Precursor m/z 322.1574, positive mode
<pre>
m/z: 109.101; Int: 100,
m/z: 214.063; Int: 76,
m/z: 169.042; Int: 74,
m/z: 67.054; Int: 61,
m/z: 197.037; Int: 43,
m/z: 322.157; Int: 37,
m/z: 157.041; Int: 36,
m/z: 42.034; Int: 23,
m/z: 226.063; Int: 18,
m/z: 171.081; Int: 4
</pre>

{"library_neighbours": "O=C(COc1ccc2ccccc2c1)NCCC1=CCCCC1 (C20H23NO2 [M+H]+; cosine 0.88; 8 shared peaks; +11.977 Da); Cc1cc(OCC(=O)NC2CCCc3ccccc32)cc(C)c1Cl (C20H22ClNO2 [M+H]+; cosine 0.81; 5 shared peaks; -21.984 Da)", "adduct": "[M+H]+", "neutral_mass": "321.1496", "candidate_formulas": "C14H25FNO4P (-1.2 ppm), C18H24ClNO2 (+1.8 ppm), C17H24NO3P (+2.3 ppm); 16 CHNOPSFCl formulas within 5 ppm", "formula": "C18H24ClNO2", "fragments": "214.063 C10H13ClNO2+; 197.037 C10H10ClO2+; 169.042 C9H10ClO+; 109.101 C8H13+; 67.054 C5H7+", "smiles": "Cc1cc(OCC(=O)NCCC2=CCCCC2)cc(C)c1Cl", "instrument": "Orbitrap ID-X", "collision_energy": "NCE 30"}
